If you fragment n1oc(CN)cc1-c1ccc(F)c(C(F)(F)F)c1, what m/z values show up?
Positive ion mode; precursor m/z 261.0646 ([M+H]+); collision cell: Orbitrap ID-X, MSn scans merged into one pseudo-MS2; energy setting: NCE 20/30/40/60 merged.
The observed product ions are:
63.0228 6
68.9946 7
141.0258 7
143.0103 5
163.0166 100
174.0352 7
176.0310 9
190.0275 8
191.0116 38
191.0229 13
196.0371 8
204.0433 10
216.0433 28
232.0381 20
244.0381 98
261.0649 68
